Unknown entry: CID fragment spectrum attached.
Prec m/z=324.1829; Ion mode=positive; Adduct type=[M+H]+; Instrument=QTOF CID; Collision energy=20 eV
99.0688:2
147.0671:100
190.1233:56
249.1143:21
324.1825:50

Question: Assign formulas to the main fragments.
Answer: 249.1143 C15H13N4+; 190.1233 C12H16NO+; 147.0671 C7H7N4+
Question: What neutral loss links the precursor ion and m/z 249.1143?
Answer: C3H9NO
Question: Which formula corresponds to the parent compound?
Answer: C18H21N5O
Question: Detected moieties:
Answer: tertiary amine; aniline nitrogen; nitrile; benzene ring; morpholine
Question: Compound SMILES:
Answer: CN(CC1OCCN(C)C1c1ccccc1)c1cnc(C#N)cn1
